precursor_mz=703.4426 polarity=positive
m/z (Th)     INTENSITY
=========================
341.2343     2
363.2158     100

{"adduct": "[2M+Na]+", "formula": "C20H28N4O", "instrument": "Bruker timsTOF Pro 2", "collision_energy": "20 eV", "ccs": "263.7"}
